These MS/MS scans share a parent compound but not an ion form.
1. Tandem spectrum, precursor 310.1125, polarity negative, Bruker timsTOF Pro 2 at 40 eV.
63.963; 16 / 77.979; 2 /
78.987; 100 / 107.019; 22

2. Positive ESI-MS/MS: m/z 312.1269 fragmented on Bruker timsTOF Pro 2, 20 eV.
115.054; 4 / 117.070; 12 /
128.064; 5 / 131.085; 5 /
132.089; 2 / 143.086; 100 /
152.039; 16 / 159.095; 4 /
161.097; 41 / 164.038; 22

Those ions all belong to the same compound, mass 311.1198 from 310.1125 as [M-H]-; 311.1196 from 312.1269 as [M+H]+.
Formula: C15H21NO4S
Fragments: from the [M+H]+ precursor, 164.038 C5H10NO3S+, 161.097 C11H13O+, 152.039 C4H10NO3S+, 143.086 C11H11+, 117.070 C9H9+
Smiles: CCS(=O)(=O)CC(=O)NCC1CCOC1c1ccccc1
